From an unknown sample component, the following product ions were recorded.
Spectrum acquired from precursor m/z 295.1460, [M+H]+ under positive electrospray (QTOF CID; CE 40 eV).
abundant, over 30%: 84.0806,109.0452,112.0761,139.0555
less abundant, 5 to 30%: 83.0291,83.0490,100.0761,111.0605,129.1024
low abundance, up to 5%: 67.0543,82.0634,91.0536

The [M+H]+ assignment implies a neutral mass of 295.1460 - 1.0073 = 294.1387 Da.
Taking C15H19FN2O3 from the 26 candidates at 10 ppm (+2.6 ppm error, RDBE 7).
Main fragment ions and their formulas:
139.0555 C8H8FO+, loss of C7H12N2O2
129.1024 C6H13N2O+, loss of C9H7FO2
112.0761 C6H10NO+, loss of C9H10FNO2
111.0605 C7H8F+, loss of C8H12N2O3
109.0452 C7H6F+, loss of C8H14N2O3; fluorobenzyl
84.0806 C5H10N+, loss of C10H10FNO3
83.0490 C5H7O+, loss of C10H13FN2O2
Fragment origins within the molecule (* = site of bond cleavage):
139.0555 *Cc1cc(F)ccc1OC
129.1024 *N1CC(C)C(C(N)=O)C1
111.0605 *Cc1cc(F)ccc1*
109.0452 *Cc1cc(F)ccc1*
Identification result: (3S,4S)-1-[2-(5-fluoro-2-methoxyphenyl)acetyl]-4-methylpyrrolidine-3-carboxamide (C15H19FN2O3) with SMILES COc1ccc(F)cc1CC(=O)N1CC(C)C(C(N)=O)C1.
Stereo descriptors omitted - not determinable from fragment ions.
